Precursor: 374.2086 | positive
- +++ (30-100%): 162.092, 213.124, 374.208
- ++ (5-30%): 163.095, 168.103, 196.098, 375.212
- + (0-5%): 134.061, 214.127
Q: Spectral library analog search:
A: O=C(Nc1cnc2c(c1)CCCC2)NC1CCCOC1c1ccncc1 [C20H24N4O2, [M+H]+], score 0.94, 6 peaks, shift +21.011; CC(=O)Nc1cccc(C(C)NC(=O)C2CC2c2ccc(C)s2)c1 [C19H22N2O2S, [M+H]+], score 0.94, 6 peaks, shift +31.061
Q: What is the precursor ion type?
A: [M+H]+
Q: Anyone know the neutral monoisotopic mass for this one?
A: 373.2002
Q: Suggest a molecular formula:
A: C20H27N3O4
Q: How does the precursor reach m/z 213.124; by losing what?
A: C10H11NO
Q: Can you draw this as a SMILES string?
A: c1cnccc1C1OCCCC1NC(=O)C1CCC(C(=O)N2CCCC2)O1
Q: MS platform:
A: Bruker timsTOF Pro 2
Q: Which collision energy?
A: 20 eV
